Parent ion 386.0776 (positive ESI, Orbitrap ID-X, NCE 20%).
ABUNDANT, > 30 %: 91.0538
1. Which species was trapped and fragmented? [M+H]+
2. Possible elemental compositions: C14H16F5N3S2 (-0.7 ppm), C20H16ClNO5 (-3.6 ppm), C9H19F3N3O6PS (+4.9 ppm); 91 CHNOPSFCl formulas within 5 ppm
3. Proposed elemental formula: C20H16ClNO5
4. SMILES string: COc1ccc(Cl)cc1NC(=O)c1cc(=O)c(OCc2ccccc2)co1
